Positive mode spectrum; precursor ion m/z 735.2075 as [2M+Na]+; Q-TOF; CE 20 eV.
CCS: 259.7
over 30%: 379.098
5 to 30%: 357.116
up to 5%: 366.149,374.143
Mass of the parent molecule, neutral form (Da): 356.1085
Anyone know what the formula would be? C18H14F2N4O2
What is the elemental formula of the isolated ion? C36H28F4N8NaO4+
Count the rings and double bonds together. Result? 13
